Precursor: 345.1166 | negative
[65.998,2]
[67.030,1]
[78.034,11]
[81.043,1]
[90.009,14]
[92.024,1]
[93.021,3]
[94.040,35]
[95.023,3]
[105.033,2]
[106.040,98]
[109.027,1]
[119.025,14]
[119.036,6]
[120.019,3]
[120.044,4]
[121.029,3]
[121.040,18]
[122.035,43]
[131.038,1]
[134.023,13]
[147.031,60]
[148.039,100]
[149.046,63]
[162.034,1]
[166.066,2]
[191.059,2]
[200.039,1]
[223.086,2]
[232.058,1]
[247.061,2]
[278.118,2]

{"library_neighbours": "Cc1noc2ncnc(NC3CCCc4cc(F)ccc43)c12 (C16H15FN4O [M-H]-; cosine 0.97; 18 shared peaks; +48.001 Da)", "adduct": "[M-H]-", "candidate_formulas": "C17H16F2N4O2 (-0.7 ppm), C11H26N2O6S2 (+1.9 ppm), C10H23ClN4O7 (-4.8 ppm), C15H24ClN2O3P (+7.4 ppm); 80 CHNOPSFCl formulas within 10 ppm", "formula": "C17H16F2N4O2", "smiles": "c12c(C)noc1ncnc2NC1CCCc2cc(OC(F)F)ccc21", "instrument": "Bruker timsTOF Pro 2", "collision_energy": "60 eV", "ccs": "181.3"}
